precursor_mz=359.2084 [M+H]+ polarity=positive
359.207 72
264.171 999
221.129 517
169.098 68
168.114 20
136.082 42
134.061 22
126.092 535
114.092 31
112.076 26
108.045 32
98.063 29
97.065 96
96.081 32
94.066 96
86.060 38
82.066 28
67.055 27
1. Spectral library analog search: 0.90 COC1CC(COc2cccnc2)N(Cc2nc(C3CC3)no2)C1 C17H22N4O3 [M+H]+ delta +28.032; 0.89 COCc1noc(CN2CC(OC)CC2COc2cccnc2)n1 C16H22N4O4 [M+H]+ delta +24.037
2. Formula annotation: C19H26N4O3
3. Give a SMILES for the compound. COC1CC(COc2cccnc2)N(Cc2nc(C3CCCC3)no2)C1
4. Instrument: Bruker timsTOF Pro 2
5. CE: 20/40/60 eV combined
6. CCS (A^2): 185.6
